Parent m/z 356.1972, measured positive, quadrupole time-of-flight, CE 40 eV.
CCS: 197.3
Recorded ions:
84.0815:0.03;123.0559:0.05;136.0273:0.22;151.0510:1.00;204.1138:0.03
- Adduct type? [M+H]+
- What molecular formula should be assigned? C20H25N3O3
- SMILES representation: COc1ncccc1NC(=O)N1CCC(Oc2c(C)cccc2C)CC1
